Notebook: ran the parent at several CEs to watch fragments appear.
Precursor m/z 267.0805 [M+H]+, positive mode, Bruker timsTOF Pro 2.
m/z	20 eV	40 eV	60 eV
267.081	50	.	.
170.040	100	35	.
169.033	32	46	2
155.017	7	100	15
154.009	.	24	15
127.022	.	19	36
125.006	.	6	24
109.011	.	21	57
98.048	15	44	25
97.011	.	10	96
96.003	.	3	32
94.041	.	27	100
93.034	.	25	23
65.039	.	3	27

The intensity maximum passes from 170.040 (C8H10O2S+) at low energy to 94.041 (C6H6O+) at high energy.
Question: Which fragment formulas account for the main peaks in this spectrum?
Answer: 170.040 C8H10O2S+; 169.033 C8H9O2S+; 155.017 C7H7O2S+; 154.009 C7H6O2S+; 127.022 C6H7OS+; 125.006 C6H5OS+; 109.011 C6H5S+; 98.048 C4H6N2O+
Question: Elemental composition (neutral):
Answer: C12H14N2O3S
Question: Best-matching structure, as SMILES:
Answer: O(C)c1ccc(SCc2nnc(C)o2)cc1OC
Question: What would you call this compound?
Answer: 2-{[(3,4-dimethoxyphenyl)sulfanyl]methyl}-5-methyl-1,3,4-oxadiazole
